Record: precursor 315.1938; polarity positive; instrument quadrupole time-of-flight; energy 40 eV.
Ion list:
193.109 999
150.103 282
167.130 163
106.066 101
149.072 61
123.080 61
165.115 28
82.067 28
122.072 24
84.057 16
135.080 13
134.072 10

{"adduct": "[M+H]+", "formula": "C16H22N6O", "name": "4-(4-methyl-4H-1,2,4-triazol-3-yl)-N-[1-(pyridin-3-yl)ethyl]piperidine-1-carboxamide", "smiles": "CC(NC(=O)N1CCC(c2nncn2C)CC1)c1cccnc1"}
